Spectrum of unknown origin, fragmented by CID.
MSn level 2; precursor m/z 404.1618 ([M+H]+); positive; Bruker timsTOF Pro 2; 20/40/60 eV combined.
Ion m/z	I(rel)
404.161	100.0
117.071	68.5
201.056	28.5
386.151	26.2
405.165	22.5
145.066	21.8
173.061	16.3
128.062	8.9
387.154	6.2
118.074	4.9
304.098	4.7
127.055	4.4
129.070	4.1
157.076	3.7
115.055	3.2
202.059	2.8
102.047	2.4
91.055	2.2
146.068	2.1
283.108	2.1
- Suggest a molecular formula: C23H21N3O4
- SMILES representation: CCc1ccc2oc(C(=O)Nc3c(C)n(C)n(-c4ccccc4)c3=O)cc(=O)c2c1
- Compound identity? N-(1,5-dimethyl-3-oxo-2-phenyl-2,3-dihydro-1H-pyrazol-4-yl)-6-ethyl-4-oxo-4H-chromene-2-carboxamide
